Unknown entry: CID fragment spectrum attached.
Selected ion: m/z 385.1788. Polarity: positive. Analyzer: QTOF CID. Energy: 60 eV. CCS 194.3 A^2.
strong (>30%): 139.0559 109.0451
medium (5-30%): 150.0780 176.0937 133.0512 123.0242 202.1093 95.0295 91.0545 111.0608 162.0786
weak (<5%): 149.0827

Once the [M+H]+ adduct is accounted for, M = 385.1788 - 1.0073 = 384.1715 Da.
Only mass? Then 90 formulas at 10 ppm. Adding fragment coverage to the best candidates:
C19H21FN6O2 +1.4 ppm, 100%
C16H22F2N6O3 -1.6 ppm, 100%
C19H29FN2OS2 +2.6 ppm, 100%
C17H26FN4O3P -2.9 ppm, 100%
Coverage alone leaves C19H21FN6O2 and C16H22F2N6O3 tied. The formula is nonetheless C19H21FN6O2 (+1.4 ppm, RDBE 12).
Peak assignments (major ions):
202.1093 C10H12N5+, loss of C9H10FNO2
139.0559 C8H8FO+, loss of C11H14N6O
133.0512 C6H5N4+, loss of C13H17FN2O2
123.0242 C7H4FO+, loss of C12H18N6O
109.0451 C7H6F+, loss of C12H16N6O2; fluorobenzyl
95.0295 C6H4F+, loss of C13H18N6O2
91.0545 C7H7+, loss of C12H15FN6O2; benzyl/tropylium
Substructure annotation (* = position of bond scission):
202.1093 *CCN(CC*)c1ncnc2c1cnn2C
139.0559 *C(=O)C(*)c1ccc(F)cc1
133.0512 *c1ncnc2c1cnn2C
109.0451 *C(*)c1ccc(F)cc1
Annotation: n1cc2c(N3CCN(C(C(=O)OC)c4ccc(F)cc4)CC3)ncnc2n1C, C19H21FN6O2
